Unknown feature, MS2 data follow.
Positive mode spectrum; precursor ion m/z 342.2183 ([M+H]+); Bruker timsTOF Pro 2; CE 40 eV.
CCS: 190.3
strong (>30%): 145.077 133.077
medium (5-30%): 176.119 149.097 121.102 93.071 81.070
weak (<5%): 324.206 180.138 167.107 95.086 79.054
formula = C20H27N3O2
smiles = c1cccc2[nH]c(CCN(C)C(=O)C3CCOC4(CCCC4)C3)nc12
